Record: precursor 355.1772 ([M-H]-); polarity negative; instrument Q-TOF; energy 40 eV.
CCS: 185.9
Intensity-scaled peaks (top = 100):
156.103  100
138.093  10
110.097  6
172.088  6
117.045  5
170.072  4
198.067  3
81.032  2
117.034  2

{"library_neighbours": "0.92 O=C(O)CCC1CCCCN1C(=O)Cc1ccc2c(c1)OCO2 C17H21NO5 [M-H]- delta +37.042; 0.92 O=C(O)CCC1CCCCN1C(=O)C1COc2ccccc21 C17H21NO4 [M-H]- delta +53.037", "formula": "C19H24N4O3", "smiles": "O=C(O)CCC1CCCCN1C(=O)CCc1nncn1-c1ccccc1"}
